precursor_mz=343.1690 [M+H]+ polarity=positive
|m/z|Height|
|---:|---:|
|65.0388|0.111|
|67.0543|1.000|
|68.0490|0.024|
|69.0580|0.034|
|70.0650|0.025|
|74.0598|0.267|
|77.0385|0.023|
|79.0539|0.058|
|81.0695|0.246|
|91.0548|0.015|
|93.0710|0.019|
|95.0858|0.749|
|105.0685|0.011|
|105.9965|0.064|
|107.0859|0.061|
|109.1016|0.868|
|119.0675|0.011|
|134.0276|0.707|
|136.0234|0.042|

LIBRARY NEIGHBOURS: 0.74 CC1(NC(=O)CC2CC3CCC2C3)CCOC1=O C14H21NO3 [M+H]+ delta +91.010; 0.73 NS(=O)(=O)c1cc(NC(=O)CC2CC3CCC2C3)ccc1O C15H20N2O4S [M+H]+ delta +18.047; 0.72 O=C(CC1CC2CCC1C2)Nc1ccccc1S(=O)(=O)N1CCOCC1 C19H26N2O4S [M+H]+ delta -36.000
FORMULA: C16H26N2O4S
FRAGMENTS: 134.0276 C4H8NO2S+, 109.1016 C8H13+, 95.0858 C7H11+, 74.0598 C3H8NO+, 67.0543 C5H7+
SMILES: CNC(=O)CC1CS(=O)(=O)CCN1C(=O)CC1CC2CCC1C2
INSTRUMENT: Bruker timsTOF Pro 2
COLLISION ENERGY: 60 eV
CCS: 183.5
